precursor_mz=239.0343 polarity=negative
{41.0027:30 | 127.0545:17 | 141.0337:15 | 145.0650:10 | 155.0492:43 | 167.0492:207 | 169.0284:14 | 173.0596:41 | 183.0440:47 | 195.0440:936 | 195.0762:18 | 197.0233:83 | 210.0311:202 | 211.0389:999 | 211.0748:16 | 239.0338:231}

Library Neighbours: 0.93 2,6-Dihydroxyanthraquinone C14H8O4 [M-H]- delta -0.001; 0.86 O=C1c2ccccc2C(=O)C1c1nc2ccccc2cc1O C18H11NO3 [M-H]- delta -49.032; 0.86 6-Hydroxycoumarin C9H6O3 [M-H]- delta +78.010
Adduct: [M-H]-
Formula: C14H8O4
Smiles: O=C1c2ccccc2C(=O)c2c(O)cc(O)cc21
Name: Xanthopurpurin
Instrument: Orbitrap ID-X
Collision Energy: NCE 60
